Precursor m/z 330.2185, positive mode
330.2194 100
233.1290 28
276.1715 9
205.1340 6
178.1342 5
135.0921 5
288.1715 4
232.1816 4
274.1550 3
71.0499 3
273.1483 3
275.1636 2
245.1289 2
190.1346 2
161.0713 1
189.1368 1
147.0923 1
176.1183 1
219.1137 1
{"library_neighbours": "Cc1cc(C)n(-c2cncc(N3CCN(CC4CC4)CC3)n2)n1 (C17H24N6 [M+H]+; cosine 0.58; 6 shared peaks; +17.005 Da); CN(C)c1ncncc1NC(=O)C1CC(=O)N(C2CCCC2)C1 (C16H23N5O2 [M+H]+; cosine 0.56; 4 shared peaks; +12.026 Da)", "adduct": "[M+H]+", "candidate_formulas": "C12H27N9S (+0.6 ppm), C19H27N3O2 (+2.7 ppm), C14H28ClN7 (+5.3 ppm); 19 CHNOPSFCl formulas within 10 ppm", "formula": "C19H27N3O2", "precursor_ion": "C19H28N3O2+", "fragments": "276.1715 C15H22N3O2+, 233.1290 C13H17N2O2+, 205.1340 C12H17N2O+", "smiles": "O=C(Nc1cccc(N2CCN(CC3CC3)CC2)c1)C1CCCO1", "instrument": "Bruker timsTOF Pro 2", "collision_energy": "20/40/60 eV combined", "ccs": "184.7"}
